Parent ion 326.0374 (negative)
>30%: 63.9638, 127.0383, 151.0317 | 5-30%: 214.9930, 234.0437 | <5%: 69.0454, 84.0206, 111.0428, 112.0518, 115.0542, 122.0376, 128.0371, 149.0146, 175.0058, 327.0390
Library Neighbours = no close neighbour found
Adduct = [M-H]-
Formula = C13H14ClN3O3S
Precursor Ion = C13H13ClN3O3S-
Smiles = Clc1cccc2c1CCC2S(=O)(=O)c1nnc(O)n1CC
Instrument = Bruker timsTOF Pro 2
Collision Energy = 40 eV
Ccs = 169.3
